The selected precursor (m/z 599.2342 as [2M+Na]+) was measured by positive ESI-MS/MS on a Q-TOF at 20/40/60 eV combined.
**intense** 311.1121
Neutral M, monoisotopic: 288.1222
Provide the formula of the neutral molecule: C14H16N4O3
Formula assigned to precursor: C28H32N8NaO6+
